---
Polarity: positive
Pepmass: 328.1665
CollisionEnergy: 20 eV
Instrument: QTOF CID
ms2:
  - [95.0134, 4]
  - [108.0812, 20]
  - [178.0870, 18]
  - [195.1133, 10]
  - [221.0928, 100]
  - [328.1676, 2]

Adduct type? [M+H]+. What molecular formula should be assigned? C18H21N3O3. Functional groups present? amide, urea, benzene ring, piperidine, furan. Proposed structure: Cc1cccc(NC(=O)NC2CCN(C(=O)c3ccco3)CC2)c1. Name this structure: 1-[1-(furan-2-carbonyl)piperidin-4-yl]-3-(3-methylphenyl)urea.
